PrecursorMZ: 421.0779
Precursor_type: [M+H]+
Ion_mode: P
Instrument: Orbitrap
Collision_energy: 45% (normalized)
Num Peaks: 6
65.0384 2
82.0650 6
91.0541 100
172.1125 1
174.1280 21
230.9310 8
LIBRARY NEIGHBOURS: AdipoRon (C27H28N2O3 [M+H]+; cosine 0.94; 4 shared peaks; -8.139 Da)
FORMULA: C19H21IN2O
FRAGMENTS: 230.9310 C7H4IO+; 174.1280 C12H16N+; 91.0541 C7H7+
CLASS: Organoheterocyclic compounds > Piperidines > Benzylpiperidines
SMILES: O=C(NC1CCN(Cc2ccccc2)CC1)c1ccc(I)cc1
NAME: 4-IBP
